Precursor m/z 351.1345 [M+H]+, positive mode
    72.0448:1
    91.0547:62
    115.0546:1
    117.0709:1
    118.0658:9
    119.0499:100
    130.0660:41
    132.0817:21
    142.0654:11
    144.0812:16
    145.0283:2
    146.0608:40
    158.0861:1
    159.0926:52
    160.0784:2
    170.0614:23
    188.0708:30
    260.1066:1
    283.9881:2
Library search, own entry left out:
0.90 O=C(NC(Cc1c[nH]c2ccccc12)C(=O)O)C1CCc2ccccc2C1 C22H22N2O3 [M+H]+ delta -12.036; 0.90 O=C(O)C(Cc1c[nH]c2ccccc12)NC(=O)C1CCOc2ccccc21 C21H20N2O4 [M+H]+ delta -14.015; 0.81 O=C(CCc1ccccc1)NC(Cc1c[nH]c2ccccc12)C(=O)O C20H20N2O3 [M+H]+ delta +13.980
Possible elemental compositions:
C20H18N2O4 (+1.6 ppm), C14H19N6O3P (+4.6 ppm), C11H24ClFN2O7 (+4.6 ppm), C11H17F3N8S (+6.6 ppm), C15H24F2N2OS2 (-7.4 ppm); 88 CHNOPSFCl formulas within 10 ppm
Composition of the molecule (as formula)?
C20H18N2O4
Annotate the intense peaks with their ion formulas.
159.0926 C10H11N2+; 119.0499 C8H7O+; 91.0547 C7H7+
Any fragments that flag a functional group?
159.0926 = tryptophan immonium; 130.0660 = indolylmethyl (quinolinium); 91.0547 = benzyl/tropylium
Structure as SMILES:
O=C(O)C(Cc1c[nH]c2ccccc12)NC(=O)C1COc2ccccc21
MS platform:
Bruker timsTOF Pro 2
CE:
40 eV
CCS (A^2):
175.2
